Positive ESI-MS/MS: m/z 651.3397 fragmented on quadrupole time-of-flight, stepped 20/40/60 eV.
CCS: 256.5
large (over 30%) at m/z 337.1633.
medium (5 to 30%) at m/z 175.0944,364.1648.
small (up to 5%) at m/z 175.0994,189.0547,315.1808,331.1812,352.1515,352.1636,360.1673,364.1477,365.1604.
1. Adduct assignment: [2M+Na]+
2. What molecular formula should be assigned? C17H22N4O2
3. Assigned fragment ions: 337.1633 C17H22N4NaO2+
4. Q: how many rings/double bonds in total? 9
5. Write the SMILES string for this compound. CC(C)c1ccc(O)c(C(=O)NCCn2cnnc2C2CC2)c1
